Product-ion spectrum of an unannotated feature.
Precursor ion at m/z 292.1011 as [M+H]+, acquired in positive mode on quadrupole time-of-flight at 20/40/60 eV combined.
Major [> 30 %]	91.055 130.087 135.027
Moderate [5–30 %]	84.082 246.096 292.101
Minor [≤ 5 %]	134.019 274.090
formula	C15H17NO3S
smiles	S1CC(C(=O)N2CCCCC2C(=O)O)c2ccccc21
